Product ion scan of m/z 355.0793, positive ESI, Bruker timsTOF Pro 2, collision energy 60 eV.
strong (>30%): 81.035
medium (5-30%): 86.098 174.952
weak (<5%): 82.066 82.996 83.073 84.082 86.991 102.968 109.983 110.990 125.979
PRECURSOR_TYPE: [M+H]+. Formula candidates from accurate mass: C10H13F3N6O3S (-0.5 ppm), C12H19O10P (+1.2 ppm), C15H18N2O4S2 (+3.5 ppm), C8H10F4N10S (-7.5 ppm); 134 CHNOPSFCl formulas within 10 ppm. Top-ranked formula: C15H18N2O4S2. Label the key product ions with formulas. 174.952 C5H3O3S2+; 86.098 C5H12N+; 84.082 C5H10N+; 82.066 C5H8N+; 81.035 C5H5O+. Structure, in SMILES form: C(=O)(NCc1ccoc1)c1sccc1S(=O)(=O)N1CCCCC1.
